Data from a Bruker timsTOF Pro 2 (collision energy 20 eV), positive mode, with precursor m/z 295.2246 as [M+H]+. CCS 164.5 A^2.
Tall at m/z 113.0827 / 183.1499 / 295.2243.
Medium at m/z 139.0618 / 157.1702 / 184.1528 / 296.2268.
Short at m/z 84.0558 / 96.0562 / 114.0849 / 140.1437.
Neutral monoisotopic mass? 294.2168. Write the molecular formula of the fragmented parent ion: C14H27N6O+. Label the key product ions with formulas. 183.1499 C10H19N2O+; 157.1702 C9H21N2+; 140.1437 C9H18N+; 139.0618 C5H7N4O+; 113.0827 C4H9N4+; 96.0562 C4H6N3+; 84.0558 C3H6N3+. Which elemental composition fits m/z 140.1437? C9H18N+. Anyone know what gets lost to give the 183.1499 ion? C4H8N4. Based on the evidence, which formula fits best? C14H26N6O. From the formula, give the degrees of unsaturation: 5. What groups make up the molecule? tertiary amine, urea, piperidine. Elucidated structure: CCN1CCC(CCNC(=O)NCc2ncnn2C)CC1.
